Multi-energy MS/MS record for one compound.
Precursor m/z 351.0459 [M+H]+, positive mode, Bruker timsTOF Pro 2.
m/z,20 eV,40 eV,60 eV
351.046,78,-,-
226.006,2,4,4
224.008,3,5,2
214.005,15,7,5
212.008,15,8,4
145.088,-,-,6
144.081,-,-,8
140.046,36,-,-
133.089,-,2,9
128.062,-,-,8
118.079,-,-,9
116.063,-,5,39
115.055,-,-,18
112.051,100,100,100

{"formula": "C14H15BrN4O2", "smiles": "Cn1cnn(CC(=O)N2CCc3cc(Br)ccc3C2)c1=O"}
